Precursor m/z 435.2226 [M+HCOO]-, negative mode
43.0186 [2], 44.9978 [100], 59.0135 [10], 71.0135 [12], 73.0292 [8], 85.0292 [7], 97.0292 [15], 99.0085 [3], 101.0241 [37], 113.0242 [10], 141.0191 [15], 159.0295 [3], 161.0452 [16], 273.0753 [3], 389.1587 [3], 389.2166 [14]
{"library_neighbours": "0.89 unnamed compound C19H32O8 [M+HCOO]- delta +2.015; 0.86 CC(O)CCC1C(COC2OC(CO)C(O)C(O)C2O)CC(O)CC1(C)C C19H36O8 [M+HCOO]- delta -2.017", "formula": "C19H34O8", "fragments": "161.0452 C6H9O5-; 141.0191 C6H5O4-; 101.0241 C4H5O3-; 97.0292 C5H5O2-; 44.9978 CHO2-", "smiles": "CC(O)C=CC1C(C)C(OC2OC(CO)C(O)C(O)C2O)C(O)CC1(C)C", "instrument": "Orbitrap ID-X", "collision_energy": "NCE 30"}
